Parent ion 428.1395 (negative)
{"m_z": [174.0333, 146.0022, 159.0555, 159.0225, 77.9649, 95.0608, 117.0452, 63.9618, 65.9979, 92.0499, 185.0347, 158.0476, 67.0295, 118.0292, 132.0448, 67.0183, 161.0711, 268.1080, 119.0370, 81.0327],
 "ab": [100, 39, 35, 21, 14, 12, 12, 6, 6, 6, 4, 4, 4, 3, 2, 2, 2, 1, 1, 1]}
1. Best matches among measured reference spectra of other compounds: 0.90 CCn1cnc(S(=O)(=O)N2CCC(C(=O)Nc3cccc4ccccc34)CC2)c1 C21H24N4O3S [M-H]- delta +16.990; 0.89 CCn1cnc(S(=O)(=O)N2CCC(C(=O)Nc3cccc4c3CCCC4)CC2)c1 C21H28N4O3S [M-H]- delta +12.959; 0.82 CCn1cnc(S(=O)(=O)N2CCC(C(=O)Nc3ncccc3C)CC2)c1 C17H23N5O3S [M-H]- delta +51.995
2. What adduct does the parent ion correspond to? [M-H]-
3. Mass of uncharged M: 429.1471
4. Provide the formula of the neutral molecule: C20H23N5O4S
5. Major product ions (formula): 95.0608 C5H7N2-; 77.9649 NO2S-; 63.9618 O2S-
6. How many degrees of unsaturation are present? 12
7. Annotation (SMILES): CCn1cnc(S(=O)(=O)N2CCC(C(=O)Nc3cccc(-c4ccno4)c3)CC2)c1
8. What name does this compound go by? 1-[(1-ETHYL-1H-IMIDAZOL-4-YL)SULFONYL]-N-[3-(1,2-OXAZOL-5-YL)PHENYL]PIPERIDINE-4-CARBOXAMIDE
9. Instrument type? Orbitrap ID-X
10. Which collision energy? NCE 60%
